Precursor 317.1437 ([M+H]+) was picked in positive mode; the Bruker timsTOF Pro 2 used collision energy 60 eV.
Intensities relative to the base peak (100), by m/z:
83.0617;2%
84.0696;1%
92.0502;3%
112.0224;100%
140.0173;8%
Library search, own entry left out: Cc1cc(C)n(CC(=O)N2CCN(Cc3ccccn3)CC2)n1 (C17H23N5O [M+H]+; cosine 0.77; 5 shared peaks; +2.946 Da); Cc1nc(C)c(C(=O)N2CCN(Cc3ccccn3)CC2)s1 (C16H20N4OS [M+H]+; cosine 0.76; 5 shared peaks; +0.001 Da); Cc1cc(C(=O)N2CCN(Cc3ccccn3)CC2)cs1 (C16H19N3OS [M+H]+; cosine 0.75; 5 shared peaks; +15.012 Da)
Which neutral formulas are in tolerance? C16H26ClO2P (+1.7 ppm), C16H20N4OS (+2.0 ppm), C13H26F2O2S2 (+6.9 ppm); 43 CHNOPSFCl formulas within 10 ppm
So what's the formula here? C16H20N4OS
Fragment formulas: 140.0173 C6H6NOS+; 112.0224 C5H6NS+
Structure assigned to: 1-(2-ethyl-1,3-thiazole-5-carbonyl)-4-[(pyridin-2-yl)methyl]piperazine
Proposed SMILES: CCc1ncc(C(=O)N2CCN(Cc3ccccn3)CC2)s1
